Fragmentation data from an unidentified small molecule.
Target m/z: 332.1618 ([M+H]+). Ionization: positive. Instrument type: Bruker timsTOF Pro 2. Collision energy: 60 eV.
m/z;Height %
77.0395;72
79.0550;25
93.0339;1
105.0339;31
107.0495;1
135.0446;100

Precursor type [M+H]+; M(neutral) = 332.1618 - 1.0073 = 331.1545 Da.
Considering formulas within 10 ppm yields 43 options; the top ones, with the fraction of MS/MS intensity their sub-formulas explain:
C17H21N3O4 +4.0 ppm, 100%
C17H22ClN5 -5.6 ppm, 100%
C22H21NO2 -8.2 ppm, 100%
Explained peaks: C17H21N3O4 ties C17H22ClN5. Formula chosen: C17H21N3O4 (+4.0 ppm, RDBE 9).
Identify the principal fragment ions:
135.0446 C8H7O2+, loss of C9H15N3O2
105.0339 C7H5O+, loss of C10H17N3O3
79.0550 C6H7+, loss of C11H15N3O4
77.0395 C6H5+, loss of C11H17N3O4; phenyl
Proposed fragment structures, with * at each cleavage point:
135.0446 *Cc1cccc2c1OCO2
Record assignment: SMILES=C1CCC(O)(Cc2nc(C)no2)CN1Cc1cccc2c1OCO2; formula=C17H21N3O4
